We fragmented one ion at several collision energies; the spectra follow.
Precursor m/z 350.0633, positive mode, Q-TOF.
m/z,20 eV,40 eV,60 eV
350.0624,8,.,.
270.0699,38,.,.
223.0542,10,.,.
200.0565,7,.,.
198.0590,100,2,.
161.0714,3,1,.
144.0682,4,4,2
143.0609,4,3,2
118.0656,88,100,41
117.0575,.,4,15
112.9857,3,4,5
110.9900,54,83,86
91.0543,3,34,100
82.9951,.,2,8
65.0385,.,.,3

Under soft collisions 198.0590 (C9H12NO2S+) leads; under hard collisions 91.0543 (C7H7+) leads.
{"adduct": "[M+H]+", "fragments": "270.0699 C14H12N3OS+, 198.0590 C9H12NO2S+, 118.0656 C8H8N+, 117.0575 C8H7N+, 91.0543 C7H7+", "formula": "C15H15N3O3S2", "smiles": "CS(=O)(=O)Cc1ccccc1NCc1noc(-c2cccs2)n1"}
